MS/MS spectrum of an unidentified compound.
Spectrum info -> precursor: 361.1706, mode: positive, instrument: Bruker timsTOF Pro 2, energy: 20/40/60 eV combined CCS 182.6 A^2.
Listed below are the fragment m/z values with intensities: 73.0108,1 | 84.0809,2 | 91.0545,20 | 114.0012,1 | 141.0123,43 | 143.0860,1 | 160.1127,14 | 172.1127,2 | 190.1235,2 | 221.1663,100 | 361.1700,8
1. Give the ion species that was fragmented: [M+H]+
2. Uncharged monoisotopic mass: 360.1620
3. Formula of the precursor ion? C18H25N4O2S+
4. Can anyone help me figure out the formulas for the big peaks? 221.1663 C13H21N2O+, 160.1127 C11H14N+, 141.0123 C5H5N2OS+, 91.0545 C7H7+
5. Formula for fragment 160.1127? C11H14N+
6. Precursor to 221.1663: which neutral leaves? C5H4N2OS
7. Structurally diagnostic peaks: 91.0545 = benzyl/tropylium
8. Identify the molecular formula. C18H24N4O2S
9. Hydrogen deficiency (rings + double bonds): 9
10. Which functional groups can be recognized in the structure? alcohol, tertiary amine, urea, benzene ring, pyrrolidine, thiazole
11. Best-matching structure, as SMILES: Cc1cnc(NC(=O)N(C)CC2(O)CCN(Cc3ccccc3)C2)s1
